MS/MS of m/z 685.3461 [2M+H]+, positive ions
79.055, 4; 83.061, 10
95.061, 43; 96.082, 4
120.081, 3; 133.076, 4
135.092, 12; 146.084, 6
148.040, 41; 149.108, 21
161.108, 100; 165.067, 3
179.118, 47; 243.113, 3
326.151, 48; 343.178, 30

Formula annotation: C18H22N4O3
Major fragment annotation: 326.151 C18H20N3O3+, 179.118 C10H15N2O+, 161.108 C10H13N2+
Structure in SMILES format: Cn1cc(C(NC(=O)c2ccc(C(N)=O)cc2)C2(CO)CCC2)cn1
Instrument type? Bruker timsTOF Pro 2
Which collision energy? 60 eV
Collision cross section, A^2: 250.1
